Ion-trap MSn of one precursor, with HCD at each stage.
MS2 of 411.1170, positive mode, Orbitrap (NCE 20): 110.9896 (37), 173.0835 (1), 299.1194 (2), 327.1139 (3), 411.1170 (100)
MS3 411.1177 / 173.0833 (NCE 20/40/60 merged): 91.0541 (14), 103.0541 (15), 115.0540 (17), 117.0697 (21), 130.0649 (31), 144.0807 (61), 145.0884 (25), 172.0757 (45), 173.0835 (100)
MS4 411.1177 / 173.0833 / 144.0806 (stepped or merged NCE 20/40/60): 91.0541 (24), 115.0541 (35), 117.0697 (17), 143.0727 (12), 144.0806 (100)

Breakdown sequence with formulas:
C22H20FN2O3S+, minus C11H9FNO2S gives C11H11NO+, minus CHO gives C10H10N+
Question: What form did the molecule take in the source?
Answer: [M+H]+
Question: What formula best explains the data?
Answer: C22H19FN2O3S
Question: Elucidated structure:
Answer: C1Cc2ccc(NC(=O)COc3ccccc3F)cc2CN1C(=O)c1cccs1
